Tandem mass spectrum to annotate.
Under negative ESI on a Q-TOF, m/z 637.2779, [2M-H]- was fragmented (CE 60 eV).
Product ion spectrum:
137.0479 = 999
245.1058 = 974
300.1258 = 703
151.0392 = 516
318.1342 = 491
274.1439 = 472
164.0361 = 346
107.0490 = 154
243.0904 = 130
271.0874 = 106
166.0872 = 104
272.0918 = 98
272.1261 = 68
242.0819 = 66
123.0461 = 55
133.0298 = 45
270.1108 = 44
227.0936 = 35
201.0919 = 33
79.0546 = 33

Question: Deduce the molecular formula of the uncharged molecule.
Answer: C17H21NO5
Question: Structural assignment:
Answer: O=C(O)C1CC=CCC1C(=O)Nc1ccc(OCC)c(CO)c1
